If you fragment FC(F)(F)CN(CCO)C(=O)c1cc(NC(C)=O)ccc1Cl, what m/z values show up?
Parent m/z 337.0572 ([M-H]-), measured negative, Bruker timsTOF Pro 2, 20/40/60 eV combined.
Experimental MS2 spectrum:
- 126.011/4
- 168.022/21
- 170.001/17
- 212.012/17
- 255.034/9
- 275.041/28
- 297.045/4
- 317.051/100
- 337.057/38
